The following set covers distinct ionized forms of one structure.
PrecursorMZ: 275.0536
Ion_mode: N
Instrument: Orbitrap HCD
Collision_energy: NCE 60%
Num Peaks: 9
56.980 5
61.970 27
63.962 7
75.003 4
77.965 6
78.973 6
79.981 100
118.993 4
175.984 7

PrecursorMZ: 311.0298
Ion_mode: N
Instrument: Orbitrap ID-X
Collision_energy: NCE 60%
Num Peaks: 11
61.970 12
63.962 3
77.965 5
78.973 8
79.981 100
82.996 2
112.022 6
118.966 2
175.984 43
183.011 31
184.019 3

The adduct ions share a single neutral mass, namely 276.0609 from 275.0536 as [M-H]-; 276.0604 from 311.0298 as [M+Cl]-.
formula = C10H16N2O3S2
fragments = from the [M+Cl]- precursor, 175.984 C5H6NO2S2-; 112.022 C5H6NS-; 79.981 H2NO2S-; 78.973 HNO2S-; 61.970 NOS-
smiles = CCC(C)NC(=O)c1cc(S(N)(=O)=O)c(C)s1
